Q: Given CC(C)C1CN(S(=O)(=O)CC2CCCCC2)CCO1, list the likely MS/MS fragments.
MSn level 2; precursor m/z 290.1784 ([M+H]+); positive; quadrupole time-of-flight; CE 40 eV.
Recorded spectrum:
69.070;19, 70.066;8, 73.066;4, 74.060;84, 88.076;16, 92.049;2, 95.085;5, 97.102;96, 98.098;5, 114.092;52, 128.109;13, 130.124;100, 147.119;8
Ion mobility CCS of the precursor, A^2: 170.2
